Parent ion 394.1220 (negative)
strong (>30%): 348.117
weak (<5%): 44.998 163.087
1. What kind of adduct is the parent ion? [M+HCOO]-
2. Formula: C17H17F2N3O3
3. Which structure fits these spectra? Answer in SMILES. FC(F)Oc1cccc(NC(=O)C(C)n2nc3c(cc2=O)CCC3)c1
4. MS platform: Orbitrap ID-X
5. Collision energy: NCE 15
